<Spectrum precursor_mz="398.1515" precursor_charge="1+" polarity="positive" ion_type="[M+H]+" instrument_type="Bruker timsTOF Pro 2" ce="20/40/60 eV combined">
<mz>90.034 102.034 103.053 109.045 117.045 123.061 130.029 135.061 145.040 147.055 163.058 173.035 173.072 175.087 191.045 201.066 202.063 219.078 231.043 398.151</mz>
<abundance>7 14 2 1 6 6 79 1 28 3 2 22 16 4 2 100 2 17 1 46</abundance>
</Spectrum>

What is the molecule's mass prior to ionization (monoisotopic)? 397.1438
Assign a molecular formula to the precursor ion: C21H21FN3O4+
Product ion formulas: 201.066 C11H9N2O2+; 173.035 C9H5N2O2+; 145.040 C8H5N2O+; 130.029 C8H4NO+; 123.061 C8H8F+
Identify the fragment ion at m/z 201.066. C11H9N2O2+
Which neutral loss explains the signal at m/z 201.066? C10H12FNO2
Top-ranked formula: C21H20FN3O4
Rings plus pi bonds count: 13
Structure, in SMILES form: CCn1nc(C(=O)OCC(=O)NCCc2ccc(F)cc2)c2ccccc2c1=O
Which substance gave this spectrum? {[2-(4-fluorophenyl)ethyl]carbamoyl}methyl 3-ethyl-4-oxo-3,4-dihydrophthalazine-1-carboxylate
